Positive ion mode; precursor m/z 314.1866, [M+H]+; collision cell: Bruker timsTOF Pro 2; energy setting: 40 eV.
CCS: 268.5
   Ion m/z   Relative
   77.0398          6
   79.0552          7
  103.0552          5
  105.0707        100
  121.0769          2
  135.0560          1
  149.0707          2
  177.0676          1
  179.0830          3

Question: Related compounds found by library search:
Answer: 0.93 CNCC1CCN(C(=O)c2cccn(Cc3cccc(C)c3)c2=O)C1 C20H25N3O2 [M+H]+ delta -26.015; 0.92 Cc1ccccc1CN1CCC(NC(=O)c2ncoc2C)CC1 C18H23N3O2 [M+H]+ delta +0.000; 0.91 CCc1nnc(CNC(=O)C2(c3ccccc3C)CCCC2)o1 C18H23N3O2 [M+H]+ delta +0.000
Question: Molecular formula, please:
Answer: C18H23N3O2
Question: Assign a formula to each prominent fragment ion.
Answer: 179.0830 C9H11N2O2+; 105.0707 C8H9+; 103.0552 C8H7+; 79.0552 C6H7+; 77.0398 C6H5+
Question: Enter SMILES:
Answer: Cc1cccc(CN(C)C(=O)c2n[nH]c3c2CC(C)OC3C)c1
